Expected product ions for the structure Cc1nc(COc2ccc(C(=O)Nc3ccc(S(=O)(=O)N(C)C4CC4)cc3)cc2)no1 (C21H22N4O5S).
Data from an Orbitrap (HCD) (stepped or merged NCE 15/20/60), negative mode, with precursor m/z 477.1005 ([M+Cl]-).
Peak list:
441.1240 : 100.0%; 209.0474 : 49.3%; 343.0755 : 44.5%; 210.0554 : 19.7%; 226.0503 : 18.8%; 212.0344 : 15.6%; 211.0631 : 11.8%; 155.0042 : 11.6%
